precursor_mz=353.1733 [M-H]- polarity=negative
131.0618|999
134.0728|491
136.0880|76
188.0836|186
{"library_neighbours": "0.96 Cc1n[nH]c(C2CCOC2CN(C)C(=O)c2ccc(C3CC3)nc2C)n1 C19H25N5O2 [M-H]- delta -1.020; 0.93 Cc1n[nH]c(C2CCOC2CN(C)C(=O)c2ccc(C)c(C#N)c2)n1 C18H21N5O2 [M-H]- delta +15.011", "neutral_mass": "354.1804", "candidate_formulas": "C18H22N6O2 (+0.4 ppm), C17H26N2O6 (+4.2 ppm), C18H24F6 (+6.7 ppm); 51 CHNOPSFCl formulas within 10 ppm", "formula": "C18H22N6O2", "fragments": "188.0836 C10H10N3O-; 136.0880 C7H10N3-; 134.0728 C7H8N3-; 131.0618 C8H7N2-", "smiles": "Cc1ccn2cc(C(=O)N(C)CC3OCCC3c3nc(C)n[nH]3)nc2c1", "instrument": "Bruker timsTOF Pro 2", "collision_energy": "40 eV", "ccs": "184.7"}
